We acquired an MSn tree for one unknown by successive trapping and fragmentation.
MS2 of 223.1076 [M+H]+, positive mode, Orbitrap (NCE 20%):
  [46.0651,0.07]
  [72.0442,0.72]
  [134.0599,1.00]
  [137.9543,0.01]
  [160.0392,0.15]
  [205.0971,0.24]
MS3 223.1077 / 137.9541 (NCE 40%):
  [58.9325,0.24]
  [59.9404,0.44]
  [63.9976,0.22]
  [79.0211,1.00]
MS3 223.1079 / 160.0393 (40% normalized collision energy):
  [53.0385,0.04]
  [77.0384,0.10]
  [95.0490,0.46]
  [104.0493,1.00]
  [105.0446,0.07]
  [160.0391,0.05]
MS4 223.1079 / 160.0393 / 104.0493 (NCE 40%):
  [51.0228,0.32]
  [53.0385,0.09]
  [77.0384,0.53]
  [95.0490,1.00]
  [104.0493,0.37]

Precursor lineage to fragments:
C11H15N2O3+, minus C2H9NO gives C9H6NO2+, minus C2O2 gives C7H6N+
1. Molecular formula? C11H14N2O3
2. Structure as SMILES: c1cc(NC(=O)N(C)C)c(C(=O)O)cc1C
